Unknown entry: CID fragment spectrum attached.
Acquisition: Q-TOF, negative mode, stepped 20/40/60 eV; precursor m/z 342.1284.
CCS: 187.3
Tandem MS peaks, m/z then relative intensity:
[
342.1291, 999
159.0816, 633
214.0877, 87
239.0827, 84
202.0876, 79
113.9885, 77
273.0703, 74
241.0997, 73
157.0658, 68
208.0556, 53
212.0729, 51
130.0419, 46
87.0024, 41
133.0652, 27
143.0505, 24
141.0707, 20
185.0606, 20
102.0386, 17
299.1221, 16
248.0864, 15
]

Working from [M-H]-: M = 342.1284 + 1.0073 = 343.1357 Da.
We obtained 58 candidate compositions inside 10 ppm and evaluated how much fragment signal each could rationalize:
C9H23FN7O2PS +0.3 ppm, 100%
C18H21N3O2S +0.7 ppm, 100%
C11H21N9S2 -1.3 ppm, 99%
C11H18FN9OS +5.2 ppm, 100%
Rather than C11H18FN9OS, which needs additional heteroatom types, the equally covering C18H21N3O2S is selected (+0.7 ppm, RDBE 10).
Sub-formulas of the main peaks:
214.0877 C13H12NO2-, loss of C5H8N2S
208.0556 C9H10N3OS-, loss of C9H10O
202.0876 C12H12NO2-, loss of C6H8N2S
159.0816 C11H11O-, loss of C7H9N3OS
157.0658 C11H9O-, loss of C7H11N3OS
87.0024 C2H3N2S-, loss of C16H17NO2
These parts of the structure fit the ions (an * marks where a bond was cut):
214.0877 *CNC(=O)C1CC12CCOc1ccccc12
202.0876 *NC(=O)C1CC12CCOc1ccccc12
159.0816 *C1CC12CCOc1ccccc12
157.0658 *C1CC12CCOc1ccccc12
Structure: CC(C)c1nnc(CNC(=O)C2CC23CCOc2ccccc23)s1 (C18H21N3O2S).
